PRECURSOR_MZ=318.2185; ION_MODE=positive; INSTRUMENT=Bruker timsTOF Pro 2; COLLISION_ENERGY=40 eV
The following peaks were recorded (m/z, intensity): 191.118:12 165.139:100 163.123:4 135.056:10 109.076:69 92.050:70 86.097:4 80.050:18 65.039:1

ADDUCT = [M+H]+
PRECURSOR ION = C18H28N3O2+
FORMULA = C18H27N3O2
GROUPS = urea; pyridine
NAME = 1-(2-methylpropyl)-3-{6-oxaspiro[2.5]octan-1-yl}-1-[(pyridin-2-yl)methyl]urea
SMILES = CC(C)CN(Cc1ccccn1)C(=O)NC1CC12CCOCC2
